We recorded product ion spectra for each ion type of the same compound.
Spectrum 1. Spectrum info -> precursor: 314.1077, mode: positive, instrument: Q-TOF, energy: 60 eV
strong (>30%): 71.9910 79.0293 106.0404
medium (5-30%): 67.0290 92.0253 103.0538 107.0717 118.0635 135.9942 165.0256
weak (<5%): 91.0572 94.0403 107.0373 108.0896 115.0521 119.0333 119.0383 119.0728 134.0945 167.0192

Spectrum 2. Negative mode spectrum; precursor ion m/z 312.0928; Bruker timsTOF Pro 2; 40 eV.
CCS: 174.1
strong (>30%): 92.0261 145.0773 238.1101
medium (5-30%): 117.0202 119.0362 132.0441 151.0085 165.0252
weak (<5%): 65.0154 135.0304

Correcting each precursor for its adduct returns 313.1004 from 314.1077 as [M+H]+, 313.1001 from 312.0928 as [M-H]-.
{"formula": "C15H15N5OS", "fragments": "from the [M+H]+ precursor, 107.0717 C7H9N+; 106.0404 C5H4N3+; 103.0538 C8H7+; 79.0293 C4H3N2+; 71.9910 C2H2NS+", "smiles": "Cc1ccc(NC(=O)CSc2ncc(C#N)c(N)n2)cc1C"}
